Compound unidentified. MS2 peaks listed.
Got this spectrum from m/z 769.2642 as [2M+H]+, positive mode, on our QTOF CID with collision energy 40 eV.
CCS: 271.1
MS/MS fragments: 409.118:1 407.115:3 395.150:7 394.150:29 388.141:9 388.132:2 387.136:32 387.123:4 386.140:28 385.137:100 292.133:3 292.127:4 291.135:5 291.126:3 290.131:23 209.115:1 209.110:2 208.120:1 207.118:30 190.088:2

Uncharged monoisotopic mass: 384.1274. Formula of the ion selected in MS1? C36H51Cl2N4O6S2+. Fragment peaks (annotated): 290.131 C17H21ClNO+. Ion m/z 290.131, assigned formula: C17H21ClNO+. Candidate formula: C18H25ClN2O3S. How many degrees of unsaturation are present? 7. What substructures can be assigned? amide; sulfonamide; benzene ring; aryl chloride. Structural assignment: CS(=O)(=O)NC1CCCCC1CNC(=O)C1CC1c1ccc(Cl)cc1.
